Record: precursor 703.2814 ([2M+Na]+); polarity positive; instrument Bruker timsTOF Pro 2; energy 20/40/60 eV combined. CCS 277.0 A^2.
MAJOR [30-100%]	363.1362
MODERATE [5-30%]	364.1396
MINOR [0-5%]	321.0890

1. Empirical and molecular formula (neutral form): C16H24N2O4S
2. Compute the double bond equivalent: 6
